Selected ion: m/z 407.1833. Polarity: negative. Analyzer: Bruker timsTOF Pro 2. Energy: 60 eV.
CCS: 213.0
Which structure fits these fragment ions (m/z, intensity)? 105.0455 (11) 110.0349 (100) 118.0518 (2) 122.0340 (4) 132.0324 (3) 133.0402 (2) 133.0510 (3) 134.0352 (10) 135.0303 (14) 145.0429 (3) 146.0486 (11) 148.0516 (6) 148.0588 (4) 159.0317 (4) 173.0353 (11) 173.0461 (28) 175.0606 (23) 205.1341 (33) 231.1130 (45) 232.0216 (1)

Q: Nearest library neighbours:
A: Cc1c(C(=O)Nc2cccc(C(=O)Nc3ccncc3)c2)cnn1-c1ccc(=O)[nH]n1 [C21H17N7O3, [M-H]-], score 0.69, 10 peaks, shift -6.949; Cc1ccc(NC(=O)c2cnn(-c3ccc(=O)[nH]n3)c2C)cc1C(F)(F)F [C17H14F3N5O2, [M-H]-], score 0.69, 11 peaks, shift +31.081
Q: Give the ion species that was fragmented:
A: [M-H]-
Q: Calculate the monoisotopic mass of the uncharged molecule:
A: 408.1910
Q: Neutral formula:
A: C21H24N6O3
Q: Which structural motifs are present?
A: amide; benzene ring; pyrazole
Q: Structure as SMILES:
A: Cc1ccc(NC(=O)C(C)(C)C)cc1NC(=O)c1cnn(-c2ccc(=O)[nH]n2)c1C
